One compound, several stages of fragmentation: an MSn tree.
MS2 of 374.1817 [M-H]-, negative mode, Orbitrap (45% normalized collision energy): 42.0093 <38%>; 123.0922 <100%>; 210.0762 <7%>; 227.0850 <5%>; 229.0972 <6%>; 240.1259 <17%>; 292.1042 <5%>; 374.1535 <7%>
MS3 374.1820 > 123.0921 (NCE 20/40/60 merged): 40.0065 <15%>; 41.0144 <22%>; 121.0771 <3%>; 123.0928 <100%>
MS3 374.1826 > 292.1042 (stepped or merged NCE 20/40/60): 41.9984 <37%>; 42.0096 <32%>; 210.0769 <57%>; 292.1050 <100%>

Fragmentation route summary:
C18H24N5O4- -(C6H10)-> C12H14N5O4-
{"formula": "C18H25N5O4", "smiles": "COc1cc(C(=O)NCc2nnnn2C2CCCCC2)cc(OC)c1OC"}
